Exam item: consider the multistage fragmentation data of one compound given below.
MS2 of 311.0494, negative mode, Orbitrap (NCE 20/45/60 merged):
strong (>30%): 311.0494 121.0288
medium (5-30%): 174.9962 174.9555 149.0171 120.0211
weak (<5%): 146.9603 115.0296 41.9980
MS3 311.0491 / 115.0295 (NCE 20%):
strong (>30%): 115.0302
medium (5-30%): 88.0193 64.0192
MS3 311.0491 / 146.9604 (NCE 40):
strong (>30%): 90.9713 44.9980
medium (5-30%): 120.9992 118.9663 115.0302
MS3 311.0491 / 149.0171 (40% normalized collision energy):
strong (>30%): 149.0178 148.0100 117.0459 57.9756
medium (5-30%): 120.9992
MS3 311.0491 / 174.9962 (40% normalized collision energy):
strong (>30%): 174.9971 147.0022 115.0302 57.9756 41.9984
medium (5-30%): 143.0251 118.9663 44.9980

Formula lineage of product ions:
C16H11N2O3S-, minus C9H6O3 gives C7H5N2S-
C16H11N2O3S-, minus C8H8O2 gives C8H3N2OS-
1. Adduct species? [M-H]-
2. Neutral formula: C16H12N2O3S
3. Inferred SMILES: COC(=O)c1ccc(C(=O)Nc2ccc3scnc3c2)cc1
